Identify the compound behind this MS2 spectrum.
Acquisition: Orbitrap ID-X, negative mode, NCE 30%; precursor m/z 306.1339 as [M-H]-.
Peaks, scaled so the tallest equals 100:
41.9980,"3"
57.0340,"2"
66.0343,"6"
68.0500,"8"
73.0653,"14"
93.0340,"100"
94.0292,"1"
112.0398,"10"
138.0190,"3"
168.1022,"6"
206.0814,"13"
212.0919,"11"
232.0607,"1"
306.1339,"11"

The [M-H]- assignment implies a neutral mass of 306.1339 + 1.0073 = 307.1412 Da.
Considering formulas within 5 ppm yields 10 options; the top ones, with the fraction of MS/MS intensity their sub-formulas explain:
C10H22N5O4P +0.8 ppm, 100%
C14H23F2NO2S -1.9 ppm, 100%
C9H18FN7O4 +2.4 ppm, 100%
C16H21NO5 -2.6 ppm, 100%
Parsimony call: C16H21NO5 (-2.6 ppm, RDBE 7) beats C10H22N5O4P, which covers the fragments equally but needs more heteroatom kinds.
Main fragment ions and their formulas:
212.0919 C10H14NO4-, loss of C6H6O
206.0814 C11H12NO3-, loss of a Boc group, as isobutene + CO2 (C5H8O2)
168.1022 C9H14NO2-, loss of C7H6O3
112.0398 C5H6NO2-, loss of C11H14O3
93.0340 C6H5O-, loss of C10H15NO4
73.0653 C4H9O-, loss of C12H11NO4
68.0500 C4H6N-, loss of C12H14O5
Hence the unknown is CC(C)(C)OC(=O)N1CC(Oc2ccccc2)CC1C(=O)O, corresponding to C16H21NO5.
